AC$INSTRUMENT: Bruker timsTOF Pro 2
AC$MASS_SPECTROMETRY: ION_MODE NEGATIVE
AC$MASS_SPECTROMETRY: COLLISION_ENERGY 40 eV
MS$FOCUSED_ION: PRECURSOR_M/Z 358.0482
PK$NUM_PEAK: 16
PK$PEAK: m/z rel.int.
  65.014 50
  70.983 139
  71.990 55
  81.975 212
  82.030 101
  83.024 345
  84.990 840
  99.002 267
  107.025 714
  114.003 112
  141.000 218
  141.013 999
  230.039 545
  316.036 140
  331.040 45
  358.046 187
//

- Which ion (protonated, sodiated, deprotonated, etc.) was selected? [M-H]-
- Theoretical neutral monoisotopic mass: 359.0551
- Major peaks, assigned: 316.036 C12H9F3N3O2S-, 230.039 C11H8N3OS-, 141.013 C5H5N2OS-, 99.002 C3H3N2S-, 84.990 CF3O-, 81.975 C3NS-
- State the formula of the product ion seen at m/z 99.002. C3H3N2S-
- Characteristic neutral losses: C2H2O (ketene) to 316.036
- Which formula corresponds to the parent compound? C14H12F3N3O3S
- Name: 2-acetamido-N-{[2-(trifluoromethoxy)phenyl]methyl}-1,3-thiazole-4-carboxamide
- Inferred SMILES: CC(=O)Nc1nc(C(=O)NCc2ccccc2OC(F)(F)F)cs1
